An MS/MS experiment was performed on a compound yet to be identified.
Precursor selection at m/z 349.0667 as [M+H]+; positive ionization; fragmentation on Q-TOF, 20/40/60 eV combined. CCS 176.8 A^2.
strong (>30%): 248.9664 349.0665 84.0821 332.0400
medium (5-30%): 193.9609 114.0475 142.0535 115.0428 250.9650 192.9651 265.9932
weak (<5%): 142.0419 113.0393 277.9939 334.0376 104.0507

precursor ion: C15H18BrN4O+
fragments: 332.0400 C15H15BrN3O+; 248.9664 C10H6BrN2O+; 84.0821 C5H10N+
neutral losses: H3N (ammonia) to 332.0400
diagnostic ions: 84.0821 = tetrahydropyridinium (piperidine type)
formula: C15H17BrN4O
smiles: NC1CCCN(C(=O)c2[nH]nc(-c3ccccc3)c2Br)C1
name: 1-(4-bromo-3-phenyl-1H-pyrazole-5-carbonyl)piperidin-3-amine
